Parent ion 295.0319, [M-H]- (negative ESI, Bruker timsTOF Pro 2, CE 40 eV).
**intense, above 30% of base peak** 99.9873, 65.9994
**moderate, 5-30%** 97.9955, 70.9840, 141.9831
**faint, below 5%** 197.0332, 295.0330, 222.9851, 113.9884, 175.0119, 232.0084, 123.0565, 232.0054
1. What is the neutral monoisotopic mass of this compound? 296.0386
2. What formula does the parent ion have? C13H12ClN2O2S-
3. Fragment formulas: 99.9873 C3H2NOS-; 70.9840 C2HNS-
4. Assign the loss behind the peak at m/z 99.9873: C10H10ClNO
5. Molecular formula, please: C13H13ClN2O2S
6. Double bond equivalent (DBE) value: 8
7. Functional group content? amide; benzene ring; thiazole; aryl chloride
8. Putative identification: N-[1-(3-chlorophenyl)propyl]-2-oxo-2,3-dihydro-1,3-thiazole-4-carboxamide
9. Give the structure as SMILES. CCC(NC(=O)c1csc(=O)[nH]1)c1cccc(Cl)c1
